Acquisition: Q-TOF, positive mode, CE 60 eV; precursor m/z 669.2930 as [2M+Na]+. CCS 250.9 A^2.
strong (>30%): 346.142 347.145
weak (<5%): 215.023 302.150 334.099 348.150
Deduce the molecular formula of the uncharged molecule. C20H21NO3. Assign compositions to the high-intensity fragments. 346.142 C20H21NNaO3+. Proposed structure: CC(C(=O)O)c1cccc(NC(=O)CC2CCc3ccccc32)c1. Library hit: 2-{3-[2-(2,3-dihydro-1H-inden-1-yl)acetamido]phenyl}propanoic acid.
